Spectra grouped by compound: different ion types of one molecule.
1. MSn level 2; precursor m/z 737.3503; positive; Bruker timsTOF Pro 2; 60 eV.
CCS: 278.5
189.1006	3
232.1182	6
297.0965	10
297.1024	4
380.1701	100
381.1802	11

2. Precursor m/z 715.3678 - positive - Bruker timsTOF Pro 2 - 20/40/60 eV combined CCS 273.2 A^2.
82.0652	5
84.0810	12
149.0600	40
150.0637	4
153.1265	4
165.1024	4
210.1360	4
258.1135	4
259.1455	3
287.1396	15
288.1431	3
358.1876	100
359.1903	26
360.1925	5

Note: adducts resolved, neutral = 357.1805 from 737.3503 as [2M+Na]+, 357.1803 from 715.3678 as [2M+H]+.
Q: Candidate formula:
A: C18H23N5O3
Q: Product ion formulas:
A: from the [2M+Na]+ precursor, 380.1701 C18H23N5NaO3+, 297.0965 C13H14N4NaO3+
Q: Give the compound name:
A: N-[1-(1,3-dioxaindan-5-yl)ethyl]-5-methyl-1-(piperidin-4-yl)-1H-1,2,3-triazole-4-carboxamide
Q: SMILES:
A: Cc1c(C(=O)NC(C)c2ccc3c(c2)OCO3)nnn1C1CCNCC1
